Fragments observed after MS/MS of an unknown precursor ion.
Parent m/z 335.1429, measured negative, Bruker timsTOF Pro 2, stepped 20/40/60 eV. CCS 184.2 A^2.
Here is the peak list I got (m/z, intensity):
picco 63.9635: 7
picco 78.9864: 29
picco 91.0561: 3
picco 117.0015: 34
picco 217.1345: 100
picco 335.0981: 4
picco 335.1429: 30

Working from [M-H]-: M = 335.1429 + 1.0073 = 336.1502 Da.
Accurate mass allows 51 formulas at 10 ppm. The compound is C17H24N2O3S (-1.7 ppm, 7 rings plus double bonds).
Fragment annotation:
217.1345 C13H17N2O-, loss of C4H6O2S
117.0015 C4H5O2S-, loss of C13H18N2O
78.9864 CH3O2S-, loss of C16H20N2O
63.9635 O2S-, loss of C17H23N2O
Proposed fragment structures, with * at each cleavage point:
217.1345 *NC(=O)N1CCCCC1Cc1ccccc1
117.0015 *C1CCS(=O)(=O)C1
Solution: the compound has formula C17H24N2O3S and SMILES O=C(NC1CCS(=O)(=O)C1)N1CCCCC1Cc1ccccc1.
